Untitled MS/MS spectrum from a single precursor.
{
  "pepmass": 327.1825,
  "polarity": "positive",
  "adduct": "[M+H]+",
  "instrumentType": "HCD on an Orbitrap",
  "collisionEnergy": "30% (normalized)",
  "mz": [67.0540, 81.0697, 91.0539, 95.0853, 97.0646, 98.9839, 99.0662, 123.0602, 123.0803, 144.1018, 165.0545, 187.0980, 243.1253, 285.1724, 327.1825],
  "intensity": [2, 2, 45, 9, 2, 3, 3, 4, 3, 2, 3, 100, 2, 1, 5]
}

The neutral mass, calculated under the [M+H]+ assumption, is 327.1825 - 1.0073 = 326.1752 Da.
Mass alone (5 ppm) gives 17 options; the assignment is C18H22N4O2, error +2.9 ppm, RDBE 10.
Interpreting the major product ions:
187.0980 C10H11N4+, loss of C8H12O2
95.0853 C7H11+, loss of C11H12N4O2
91.0539 C7H7+, loss of C11H16N4O2
Cleaved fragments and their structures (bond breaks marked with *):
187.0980 *Nc1nc2cc(C#N)ccc2n1CC
Pretty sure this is C1COCCC1CCC(=O)Nc1nc2cc(C#N)ccc2n1CC - formula checks out as C18H22N4O2.
